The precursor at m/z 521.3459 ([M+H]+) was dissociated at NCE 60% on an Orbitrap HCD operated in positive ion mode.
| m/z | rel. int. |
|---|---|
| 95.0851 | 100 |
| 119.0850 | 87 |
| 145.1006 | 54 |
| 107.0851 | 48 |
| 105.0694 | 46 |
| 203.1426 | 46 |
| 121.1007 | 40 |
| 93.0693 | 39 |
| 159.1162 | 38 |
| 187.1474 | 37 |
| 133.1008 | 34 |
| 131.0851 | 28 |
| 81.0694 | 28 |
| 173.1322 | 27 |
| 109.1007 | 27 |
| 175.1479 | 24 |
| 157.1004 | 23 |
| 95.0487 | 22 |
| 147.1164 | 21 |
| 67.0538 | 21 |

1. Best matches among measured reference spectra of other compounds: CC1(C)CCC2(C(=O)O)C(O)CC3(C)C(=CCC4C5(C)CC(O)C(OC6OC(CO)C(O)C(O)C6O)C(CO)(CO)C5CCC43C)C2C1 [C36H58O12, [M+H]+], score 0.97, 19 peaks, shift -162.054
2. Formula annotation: C30H48O7
3. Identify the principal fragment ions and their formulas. 145.1006 C11H13+, 119.0850 C9H11+, 107.0851 C8H11+, 105.0694 C8H9+, 95.0851 C7H11+
4. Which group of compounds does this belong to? Prenol lipids
5. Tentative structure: CC1(C)CCC2(C(=O)O)C(O)CC3(C)C(=CCC4C5(C)CC(O)C(O)C(CO)(CO)C5CCC43C)C2C1
6. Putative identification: Platicodigenin
